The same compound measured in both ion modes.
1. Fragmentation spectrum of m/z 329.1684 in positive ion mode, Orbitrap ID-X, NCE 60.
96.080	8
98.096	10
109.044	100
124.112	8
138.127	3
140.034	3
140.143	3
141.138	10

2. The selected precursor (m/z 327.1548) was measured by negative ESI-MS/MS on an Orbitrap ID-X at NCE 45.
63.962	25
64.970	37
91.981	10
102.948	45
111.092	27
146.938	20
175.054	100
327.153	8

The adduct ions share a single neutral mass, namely 328.1611 from 329.1684 as [M+H]+; 328.1621 from 327.1548 as [M-H]-.
Formula	C16H25FN2O2S
Fragments	from the [M-H]- precursor, 111.092 C6H11N2-; 91.981 CH2NO2S-; 64.970 HO2S-; 63.962 O2S-
Smiles	CC(C)N1CCC(CNS(=O)(=O)Cc2ccc(F)cc2)CC1
